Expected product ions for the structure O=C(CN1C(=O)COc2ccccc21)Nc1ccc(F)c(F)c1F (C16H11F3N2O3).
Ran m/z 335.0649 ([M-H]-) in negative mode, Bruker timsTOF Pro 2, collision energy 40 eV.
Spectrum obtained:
strong (>30%): 120.046 [C7H6NO-] 146.023 [C6H3F3N-] 148.041 [C8H6NO2-] 154.011 [C7H2F2NO-] 273.049
medium (5-30%): 118.031 253.042 [C14H6FN2O2-] 259.069 [C14H9F2N2O-]
